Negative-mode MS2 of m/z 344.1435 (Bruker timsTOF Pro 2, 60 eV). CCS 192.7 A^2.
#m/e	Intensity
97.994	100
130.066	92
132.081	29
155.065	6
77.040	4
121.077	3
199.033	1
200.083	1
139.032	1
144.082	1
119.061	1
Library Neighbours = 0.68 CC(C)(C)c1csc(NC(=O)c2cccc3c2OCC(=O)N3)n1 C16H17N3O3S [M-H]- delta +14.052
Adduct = [M-H]-
Candidate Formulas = C18H23N3O2S (-0.9 ppm), C10H25ClFN7OS (-1.8 ppm), C13H26F2NO5P (-2.6 ppm), C20H24ClNO2 (+3.5 ppm); 59 CHNOPSFCl formulas within 10 ppm
Formula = C18H23N3O2S
Fragments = 155.065 C7H11N2S-, 132.081 C9H10N-, 130.066 C9H8N-, 97.994 C3H2N2S-, 77.040 C6H5-
Groups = urea; benzene ring; morpholine; thiazole
Smiles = CC(C)(C)c1cnc(NC(=O)N2CCOCC2c2ccccc2)s1
